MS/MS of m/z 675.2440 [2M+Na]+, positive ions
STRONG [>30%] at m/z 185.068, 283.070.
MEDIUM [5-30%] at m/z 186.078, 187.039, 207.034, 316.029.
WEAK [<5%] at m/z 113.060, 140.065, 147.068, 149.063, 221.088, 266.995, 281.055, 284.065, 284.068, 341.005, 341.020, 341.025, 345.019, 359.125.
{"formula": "C18H18N2O4", "fragments": "283.070 C15H11N2O4+, 185.068 C9H10N2NaO+, 113.060 C6H9O2+", "smiles": "CCOc1ccc(C#N)cc1NC(=O)C1C2C=CC(C2)C1C(=O)O", "instrument": "Bruker timsTOF Pro 2", "collision_energy": "60 eV", "ccs": "238.2"}
